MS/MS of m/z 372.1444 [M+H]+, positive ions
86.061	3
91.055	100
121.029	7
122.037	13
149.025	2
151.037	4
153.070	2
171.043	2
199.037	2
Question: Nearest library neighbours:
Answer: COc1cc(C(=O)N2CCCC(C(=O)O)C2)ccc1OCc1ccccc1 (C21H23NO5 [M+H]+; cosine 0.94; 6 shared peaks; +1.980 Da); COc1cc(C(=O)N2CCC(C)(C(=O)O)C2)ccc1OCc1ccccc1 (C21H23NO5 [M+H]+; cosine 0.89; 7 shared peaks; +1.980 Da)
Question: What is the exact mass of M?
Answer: 371.1369
Question: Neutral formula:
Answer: C20H21NO6
Question: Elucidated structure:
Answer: COc1cc(C(=O)N2CCOC(C(=O)O)C2)ccc1OCc1ccccc1
Question: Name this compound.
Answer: 4-[4-(benzyloxy)-3-methoxybenzoyl]morpholine-2-carboxylic acid
Question: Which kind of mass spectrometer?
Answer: Bruker timsTOF Pro 2
Question: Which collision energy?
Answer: 60 eV
Question: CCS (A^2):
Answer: 190.9
